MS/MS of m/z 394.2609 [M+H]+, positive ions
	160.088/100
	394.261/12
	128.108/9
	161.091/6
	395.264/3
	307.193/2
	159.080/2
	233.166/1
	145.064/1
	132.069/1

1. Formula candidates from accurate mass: C15H33ClFN9 (+1.2 ppm), C23H31N5O (+1.9 ppm), C17H33F2N5O3 (-3.9 ppm), C20H41ClNO2P (-6.9 ppm), C15H32FN7O4 (+9.3 ppm); 25 CHNOPSFCl formulas within 10 ppm
2. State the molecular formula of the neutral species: C23H31N5O
3. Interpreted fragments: 160.088 C9H10N3+; 128.108 C7H14NO+
4. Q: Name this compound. benzyl({1,3-dimethyl-1H-pyrazolo[3,4-b]pyridin-5-yl}methyl)[1-(morpholin-4-yl)propan-2-yl]amine
5. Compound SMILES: Cc1nn(C)c2ncc(CN(Cc3ccccc3)C(C)CN3CCOCC3)cc12
6. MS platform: Bruker timsTOF Pro 2
7. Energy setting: stepped 20/40/60 eV
8. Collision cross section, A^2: 192.9
